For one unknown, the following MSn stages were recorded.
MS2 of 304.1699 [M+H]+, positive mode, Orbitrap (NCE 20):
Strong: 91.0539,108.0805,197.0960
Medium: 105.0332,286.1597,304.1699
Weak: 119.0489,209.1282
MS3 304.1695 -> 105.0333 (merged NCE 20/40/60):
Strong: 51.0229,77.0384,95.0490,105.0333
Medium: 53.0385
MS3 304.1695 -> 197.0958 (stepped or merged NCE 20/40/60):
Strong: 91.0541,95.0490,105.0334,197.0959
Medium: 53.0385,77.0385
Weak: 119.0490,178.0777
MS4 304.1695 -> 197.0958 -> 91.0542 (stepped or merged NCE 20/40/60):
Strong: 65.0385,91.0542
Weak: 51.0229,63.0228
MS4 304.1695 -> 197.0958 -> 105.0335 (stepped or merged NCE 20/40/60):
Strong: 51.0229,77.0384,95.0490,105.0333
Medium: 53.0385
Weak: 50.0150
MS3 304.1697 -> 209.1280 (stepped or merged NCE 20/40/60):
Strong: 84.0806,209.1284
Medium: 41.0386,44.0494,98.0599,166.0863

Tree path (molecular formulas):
C21H22NO+ -(C14H17N)-> C7H5O+
C21H22NO+ -(C7H9N)-> C14H13O+ -(C7H6O)-> C7H7+
C21H22NO+ -(C7H9N)-> C14H13O+ -(C7H8)-> C7H5O+
FORMULA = C21H21NO
SMILES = OC(c1ccccc1)C(NCc1ccccc1)c1ccccc1
